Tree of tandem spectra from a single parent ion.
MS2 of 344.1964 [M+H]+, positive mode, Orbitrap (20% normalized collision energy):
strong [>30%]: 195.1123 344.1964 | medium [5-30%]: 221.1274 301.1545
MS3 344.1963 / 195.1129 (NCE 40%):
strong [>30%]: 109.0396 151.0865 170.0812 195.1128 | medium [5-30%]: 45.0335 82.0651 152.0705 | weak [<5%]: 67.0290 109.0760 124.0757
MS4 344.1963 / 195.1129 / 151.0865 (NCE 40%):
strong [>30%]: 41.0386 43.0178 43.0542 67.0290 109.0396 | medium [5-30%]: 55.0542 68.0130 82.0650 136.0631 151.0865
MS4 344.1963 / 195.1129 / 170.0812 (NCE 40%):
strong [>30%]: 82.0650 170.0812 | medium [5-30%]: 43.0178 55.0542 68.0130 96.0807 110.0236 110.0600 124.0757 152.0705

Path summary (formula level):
C19H26N3O3+, minus C9H11NO gives C10H15N2O2+, minus C2H4O gives C8H11N2O+
Question: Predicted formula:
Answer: C19H25N3O3
Question: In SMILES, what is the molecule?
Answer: COc1ccccc1N1CCN(C(=O)c2nc(C(C)C)oc2C)CC1
Question: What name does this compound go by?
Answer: 1-(2-METHOXYPHENYL)-4-[5-METHYL-2-(PROPAN-2-YL)-1,3-OXAZOLE-4-CARBONYL]PIPERAZINE
